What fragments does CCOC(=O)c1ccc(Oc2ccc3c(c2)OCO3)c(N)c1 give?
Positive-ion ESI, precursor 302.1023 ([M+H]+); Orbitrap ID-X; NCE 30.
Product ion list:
180.0656 (100, C9H10NO3+), 152.0342 (21, C7H6NO3+), 137.0233 (7, C7H5O3+), 152.0706 (7, C8H10NO2+), 124.0392 (6, C6H6NO2+), 302.1002 (2)
